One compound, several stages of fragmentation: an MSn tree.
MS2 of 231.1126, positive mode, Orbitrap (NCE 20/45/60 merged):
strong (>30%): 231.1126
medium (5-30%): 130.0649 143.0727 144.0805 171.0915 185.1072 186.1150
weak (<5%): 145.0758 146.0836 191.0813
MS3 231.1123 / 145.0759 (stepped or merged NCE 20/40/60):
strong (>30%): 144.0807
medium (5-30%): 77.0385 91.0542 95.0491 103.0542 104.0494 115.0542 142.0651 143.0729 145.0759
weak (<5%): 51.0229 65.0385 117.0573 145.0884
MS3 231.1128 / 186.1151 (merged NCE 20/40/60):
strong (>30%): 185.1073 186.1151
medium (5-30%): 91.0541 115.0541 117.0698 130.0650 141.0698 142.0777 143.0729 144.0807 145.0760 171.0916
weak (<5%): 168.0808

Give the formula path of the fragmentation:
C13H15N2O2+, minus CHO2 gives C12H14N2+
Precursor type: [M+H]+. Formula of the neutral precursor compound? C13H14N2O2. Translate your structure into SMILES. Cc1cc(C)n(-c2ccc(CC(=O)O)cc2)n1.
